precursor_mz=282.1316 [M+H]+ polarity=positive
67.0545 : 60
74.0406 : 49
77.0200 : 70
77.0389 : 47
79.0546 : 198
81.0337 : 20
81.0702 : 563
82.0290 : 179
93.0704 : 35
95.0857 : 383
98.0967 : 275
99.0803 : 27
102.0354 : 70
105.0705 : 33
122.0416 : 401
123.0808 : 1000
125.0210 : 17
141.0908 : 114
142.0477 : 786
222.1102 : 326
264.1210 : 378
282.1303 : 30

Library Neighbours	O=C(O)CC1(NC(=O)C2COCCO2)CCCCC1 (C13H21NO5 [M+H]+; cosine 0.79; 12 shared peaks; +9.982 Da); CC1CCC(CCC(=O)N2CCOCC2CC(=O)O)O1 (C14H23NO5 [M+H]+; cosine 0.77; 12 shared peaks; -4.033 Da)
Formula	C12H18F3NO3
Fragments	142.0477 C4H7F3NO+, 123.0808 C8H11O+, 122.0416 C4H6F2NO+, 95.0857 C7H11+, 81.0702 C6H9+
Smiles	O=C(O)CC1(NC(=O)CCC(F)(F)F)CCCCC1
Instrument	Bruker timsTOF Pro 2
Collision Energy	20/40/60 eV combined
Ccs	155.6
